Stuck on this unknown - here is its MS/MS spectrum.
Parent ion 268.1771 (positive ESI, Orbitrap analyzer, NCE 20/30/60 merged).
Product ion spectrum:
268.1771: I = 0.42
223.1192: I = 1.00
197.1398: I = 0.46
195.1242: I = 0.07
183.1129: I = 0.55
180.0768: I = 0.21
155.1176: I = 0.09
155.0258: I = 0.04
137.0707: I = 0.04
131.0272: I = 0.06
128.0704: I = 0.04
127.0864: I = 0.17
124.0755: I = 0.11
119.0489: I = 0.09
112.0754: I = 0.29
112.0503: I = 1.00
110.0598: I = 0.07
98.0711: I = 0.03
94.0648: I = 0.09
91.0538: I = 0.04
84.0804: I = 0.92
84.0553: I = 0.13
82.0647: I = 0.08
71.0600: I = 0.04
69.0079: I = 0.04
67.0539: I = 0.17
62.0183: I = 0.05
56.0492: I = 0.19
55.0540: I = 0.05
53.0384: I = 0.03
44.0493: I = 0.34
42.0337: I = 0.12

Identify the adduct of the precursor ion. [M+H]+
Suggest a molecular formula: C12H21N5O2
Connectivity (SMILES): CCNC(=O)N1CCCC(c2nc(N(C)C)no2)C1
